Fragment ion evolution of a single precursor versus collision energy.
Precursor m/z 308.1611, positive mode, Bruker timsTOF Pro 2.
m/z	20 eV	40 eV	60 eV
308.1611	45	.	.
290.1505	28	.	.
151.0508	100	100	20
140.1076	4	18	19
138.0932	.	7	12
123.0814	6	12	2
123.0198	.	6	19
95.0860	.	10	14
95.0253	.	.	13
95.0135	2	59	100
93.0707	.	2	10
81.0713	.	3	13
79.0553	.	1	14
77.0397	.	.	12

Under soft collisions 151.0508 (C7H7N2O2+) leads; under hard collisions 95.0135 (C5H3O2+) leads.
adduct	[M+H]+
formula	C15H21N3O4
name	3-[1-(1-ethyl-6-oxo-1,6-dihydropyridazine-3-carbonyl)piperidin-2-yl]propanoic acid
smiles	CCn1nc(C(=O)N2CCCCC2CCC(=O)O)ccc1=O
